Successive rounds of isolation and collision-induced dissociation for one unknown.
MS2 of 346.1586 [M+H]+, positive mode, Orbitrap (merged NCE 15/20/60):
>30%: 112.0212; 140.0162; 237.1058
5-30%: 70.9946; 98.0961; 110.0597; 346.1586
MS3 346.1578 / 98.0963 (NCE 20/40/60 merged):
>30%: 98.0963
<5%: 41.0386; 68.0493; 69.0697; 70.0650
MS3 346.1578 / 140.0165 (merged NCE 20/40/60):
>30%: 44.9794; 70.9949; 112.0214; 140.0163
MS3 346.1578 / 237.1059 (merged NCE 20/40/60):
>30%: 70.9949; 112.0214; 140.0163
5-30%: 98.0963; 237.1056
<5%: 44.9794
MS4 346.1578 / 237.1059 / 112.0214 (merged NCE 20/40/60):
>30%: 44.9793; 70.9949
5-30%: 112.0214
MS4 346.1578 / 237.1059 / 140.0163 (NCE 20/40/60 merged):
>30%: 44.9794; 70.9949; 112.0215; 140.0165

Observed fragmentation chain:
C18H24N3O2S+, minus C12H12N2O2S gives C6H12N+
C18H24N3O2S+, minus C12H18N2O gives C6H6NOS+
C18H24N3O2S+, minus C6H7NO gives C12H17N2OS+, minus C7H11NO gives C5H6NS+
C18H24N3O2S+, minus C6H7NO gives C12H17N2OS+, minus C6H11N gives C6H6NOS+
1. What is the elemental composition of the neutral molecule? C18H23N3O2S
2. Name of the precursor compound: 2-{[1-(2,4-dimethyl-1,3-thiazole-5-carbonyl)piperidin-4-yl]methoxy}-3-methylpyridine
3. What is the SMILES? s1c(C)nc(C)c1C(=O)N1CCC(COc2ncccc2C)CC1
